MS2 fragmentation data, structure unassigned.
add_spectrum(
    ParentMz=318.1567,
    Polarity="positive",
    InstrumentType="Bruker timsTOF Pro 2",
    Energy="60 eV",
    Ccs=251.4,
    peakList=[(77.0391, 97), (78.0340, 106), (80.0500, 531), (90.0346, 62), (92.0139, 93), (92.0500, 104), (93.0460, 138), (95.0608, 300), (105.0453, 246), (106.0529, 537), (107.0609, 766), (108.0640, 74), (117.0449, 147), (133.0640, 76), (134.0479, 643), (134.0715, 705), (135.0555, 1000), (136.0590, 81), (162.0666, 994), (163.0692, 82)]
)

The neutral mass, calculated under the [M+H]+ assumption, is 318.1567 - 1.0073 = 317.1494 Da.
31 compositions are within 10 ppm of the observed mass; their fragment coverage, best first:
C15H19N5O3 +2.0 ppm, 100%
C9H20N9O2P +5.3 ppm, 100%
C10H17F2N9O -9.4 ppm, 100%
C13H18F3N5O +9.7 ppm, 100%
C13H16FN9 -5.8 ppm, 98%
Both C15H19N5O3 and C9H20N9O2P account for the product ions equally. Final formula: C15H19N5O3 (+2.0 ppm, RDBE 9).
With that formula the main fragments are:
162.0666 C8H8N3O+, loss of C7H12N2O2
135.0555 C7H7N2O+, loss of C8H13N3O2
134.0715 C7H8N3+, loss of C8H12N2O3
107.0609 C6H7N2+, loss of C9H13N3O3
106.0529 C6H6N2+, loss of C9H14N3O3
95.0608 C5H7N2+, loss of C10H13N3O3
80.0500 C5H6N+, loss of C10H14N4O3
Final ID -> Cc1nn(CC(=O)NC(=O)NC2CCCC2)c(=O)c(C#N)c1C | C15H19N5O3
